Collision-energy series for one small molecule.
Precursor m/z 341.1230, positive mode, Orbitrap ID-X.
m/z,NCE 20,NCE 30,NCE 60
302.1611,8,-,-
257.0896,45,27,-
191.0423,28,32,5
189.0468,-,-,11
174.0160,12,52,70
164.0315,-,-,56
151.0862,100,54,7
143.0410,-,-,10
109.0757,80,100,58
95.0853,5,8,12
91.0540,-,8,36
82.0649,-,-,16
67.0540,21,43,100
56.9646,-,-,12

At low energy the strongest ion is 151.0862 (C8H11N2O+), but at high energy 67.0540 (C5H7+) outgrows it.
Adduct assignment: [M+H]+
Fragmentation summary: 257.0896 C12H12F3N2O+; 191.0423 C7H6F3N2O+; 174.0160 C7H3F3NO+; 151.0862 C8H11N2O+; 143.0410 C6H5F2N2+; 109.0757 C6H9N2+; 82.0649 C5H8N+; 67.0540 C5H7+
Formula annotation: C15H15F3N4O2
2D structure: Cc1nc(C2(NC(=O)c3ccc(C(F)(F)F)nc3)CCCC2)no1
